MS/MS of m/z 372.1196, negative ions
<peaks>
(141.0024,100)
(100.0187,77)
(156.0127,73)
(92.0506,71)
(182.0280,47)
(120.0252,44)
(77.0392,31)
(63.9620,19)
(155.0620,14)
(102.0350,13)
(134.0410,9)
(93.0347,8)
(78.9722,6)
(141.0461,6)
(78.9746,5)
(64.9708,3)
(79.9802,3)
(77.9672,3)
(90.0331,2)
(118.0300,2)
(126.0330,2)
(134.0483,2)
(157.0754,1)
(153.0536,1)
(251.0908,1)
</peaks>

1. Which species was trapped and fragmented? [M-H]-
2. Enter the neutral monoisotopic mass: 373.1260
3. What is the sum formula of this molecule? C19H20FN3O2S
4. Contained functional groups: tertiary amine; nitrile; sulfonamide; benzene ring; piperidine; aryl fluoride
5. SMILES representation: N#Cc1ccc(CN2CCC(NS(=O)(=O)c3ccccc3)CC2)c(F)c1
6. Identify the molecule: N-{1-[(4-cyano-2-fluorophenyl)methyl]piperidin-4-yl}benzenesulfonamide
7. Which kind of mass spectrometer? Bruker timsTOF Pro 2
8. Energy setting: 60 eV
9. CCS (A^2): 193.9
